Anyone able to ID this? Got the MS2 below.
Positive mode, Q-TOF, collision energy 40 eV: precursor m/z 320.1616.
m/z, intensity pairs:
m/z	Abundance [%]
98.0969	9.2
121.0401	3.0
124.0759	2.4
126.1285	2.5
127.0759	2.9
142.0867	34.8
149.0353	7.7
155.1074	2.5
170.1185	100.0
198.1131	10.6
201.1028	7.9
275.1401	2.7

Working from [M+H]+: M = 320.1616 - 1.0073 = 319.1543 Da.
Note: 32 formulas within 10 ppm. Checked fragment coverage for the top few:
C16H21N3O4 +3.5 ppm, 100%
C11H22ClN7O2 +6.2 ppm, 94%
C10H22N7O3P +6.7 ppm, 96%
Preferred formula C16H21N3O4 -- +3.5 ppm, RDBE 8, strongest fragment support.
Annotated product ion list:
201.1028 C12H13N2O+, loss of C4H9NO3
198.1131 C10H16NO3+, loss of C6H6N2O
170.1185 C9H16NO2+, loss of C7H6N2O2
142.0867 C7H12NO2+, loss of C9H10N2O2
98.0969 C6H12N+, loss of C10H10N2O4
Likely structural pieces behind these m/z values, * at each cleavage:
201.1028 *c1ccc(C(=O)N2CCC(*)(C)CC2)cn1
198.1131 *C(=O)N1CCC(C)(C(=O)OCC)CC1
170.1185 *N1CCC(C)(C(=O)OCC)CC1
142.0867 *OC(=O)C1(C)CCN(*)CC1
The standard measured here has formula C16H21N3O4 and structure CCOC(=O)C1(C)CCN(C(=O)c2ccc(C(N)=O)nc2)CC1.
